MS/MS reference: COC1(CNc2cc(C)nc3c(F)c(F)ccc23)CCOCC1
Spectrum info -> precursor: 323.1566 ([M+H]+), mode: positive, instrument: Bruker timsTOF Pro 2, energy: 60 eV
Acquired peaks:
179.0545   100 <C10H7F2N+>
195.0734   66 <C10H9F2N2+>
207.0735   55 <C11H9F2N2+>
194.0659   42 <C10H8F2N2+>
245.0891   21 <C14H11F2N2+>
218.0750   16
167.0550   16
206.0719   16
232.0878   13
193.0679   12
259.1051   12 <C15H13F2N2+>
233.0902   11 <C13H11F2N2+>
217.0703   11 <C13H9F2N+>
219.0748   10 <C12H9F2N2+>
204.0612   10 <C12H8F2N+>
166.0471   10 <C9H6F2N+>
77.0393   9
187.0677   9
Collision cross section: 176.0
